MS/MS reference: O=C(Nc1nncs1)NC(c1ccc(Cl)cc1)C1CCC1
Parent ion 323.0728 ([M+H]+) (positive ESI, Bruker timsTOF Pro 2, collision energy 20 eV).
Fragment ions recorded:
strong [30-100%]: m/z 102.0128 [C2H4N3S+] 323.0730 [C14H16ClN4OS+]
medium [5-30%]: m/z 179.0635 125.0161 145.0188
Collision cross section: 179.0
